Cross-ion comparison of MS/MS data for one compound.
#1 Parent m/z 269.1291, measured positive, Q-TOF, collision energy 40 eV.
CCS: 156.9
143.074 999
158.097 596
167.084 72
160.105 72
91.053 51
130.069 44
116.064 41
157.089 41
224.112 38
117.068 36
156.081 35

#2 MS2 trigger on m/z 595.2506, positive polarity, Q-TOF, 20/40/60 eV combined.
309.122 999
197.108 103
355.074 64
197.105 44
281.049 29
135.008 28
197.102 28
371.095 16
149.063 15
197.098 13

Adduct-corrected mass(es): 286.1324 from 269.1291 as [M+H-H2O]+; 286.1307 from 595.2506 as [2M+Na]+.
FORMULA	C16H18N2O3
FRAGMENTS	from the [2M+Na]+ precursor, 309.122 C16H18N2NaO3+; 197.108 C13H13N2+; 197.105 C11H14N2Na+
SMILES	c1ccc2[nH]cc(CCNC(=O)C3CC3C(=O)O)c2c1C
